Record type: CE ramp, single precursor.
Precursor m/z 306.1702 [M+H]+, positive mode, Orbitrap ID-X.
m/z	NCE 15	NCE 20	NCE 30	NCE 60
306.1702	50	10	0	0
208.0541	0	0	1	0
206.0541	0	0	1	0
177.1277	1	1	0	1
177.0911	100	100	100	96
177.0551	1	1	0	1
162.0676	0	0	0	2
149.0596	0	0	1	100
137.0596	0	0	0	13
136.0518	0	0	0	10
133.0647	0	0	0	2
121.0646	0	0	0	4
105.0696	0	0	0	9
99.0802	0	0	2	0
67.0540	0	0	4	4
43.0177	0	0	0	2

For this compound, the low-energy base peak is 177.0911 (C11H13O2+) and the high-energy base peak is 149.0596 (C9H9O2+).
fragments	177.0911 C11H13O2+; 149.0596 C9H9O2+; 137.0596 C8H9O2+
formula	C17H23NO4
smiles	CC(C)(C(=O)NC1CCOCC1)c1ccc2c(c1)OCCO2
